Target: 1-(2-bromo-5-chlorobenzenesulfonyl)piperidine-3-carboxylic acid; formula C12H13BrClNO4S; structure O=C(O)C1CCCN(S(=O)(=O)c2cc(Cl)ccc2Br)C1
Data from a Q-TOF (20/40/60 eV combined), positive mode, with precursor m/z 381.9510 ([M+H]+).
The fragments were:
strong (>30%): 188.911 [C6H3BrCl+] 252.873 [C6H3BrClO2S+] 335.948 [C11H12BrClNO2S+] 216.916
medium (5-30%): 335.960 216.924 83.075
weak (<5%): 322.957
